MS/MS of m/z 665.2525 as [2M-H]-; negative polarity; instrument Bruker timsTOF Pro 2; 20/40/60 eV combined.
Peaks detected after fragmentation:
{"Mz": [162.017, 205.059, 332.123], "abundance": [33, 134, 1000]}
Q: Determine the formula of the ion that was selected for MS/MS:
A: C28H35F6N6O6-
Q: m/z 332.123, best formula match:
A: C14H17F3N3O3-
Q: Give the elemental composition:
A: C14H18F3N3O3
Q: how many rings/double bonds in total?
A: 6
Q: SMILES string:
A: CN(CC(=O)O)CC1CN(c2cccc(C(F)(F)F)n2)CCO1
